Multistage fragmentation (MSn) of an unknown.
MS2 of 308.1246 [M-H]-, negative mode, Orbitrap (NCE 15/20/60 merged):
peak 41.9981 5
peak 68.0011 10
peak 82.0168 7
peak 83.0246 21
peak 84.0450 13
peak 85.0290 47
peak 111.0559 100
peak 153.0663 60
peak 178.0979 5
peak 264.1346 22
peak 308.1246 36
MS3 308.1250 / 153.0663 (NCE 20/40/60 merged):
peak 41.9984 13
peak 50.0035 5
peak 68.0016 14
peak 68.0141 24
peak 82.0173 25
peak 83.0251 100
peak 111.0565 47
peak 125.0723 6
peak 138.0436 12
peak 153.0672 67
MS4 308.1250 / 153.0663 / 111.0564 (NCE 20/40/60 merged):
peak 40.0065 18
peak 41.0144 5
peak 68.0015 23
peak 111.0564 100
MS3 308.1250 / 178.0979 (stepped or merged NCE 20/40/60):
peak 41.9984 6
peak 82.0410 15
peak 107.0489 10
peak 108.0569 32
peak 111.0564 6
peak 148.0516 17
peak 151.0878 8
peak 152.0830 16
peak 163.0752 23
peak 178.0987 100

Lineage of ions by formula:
C14H18N3O5-, minus C7H9NO3 gives C7H9N2O2-, minus C2H2O gives C5H7N2O-
C14H18N3O5-, minus C5H6O4 gives C9H12N3O-
Which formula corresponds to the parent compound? C14H19N3O5
Assigned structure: CC(C)c1nc(C2CN(C(=O)C3(C(=O)O)CC3)CCO2)no1
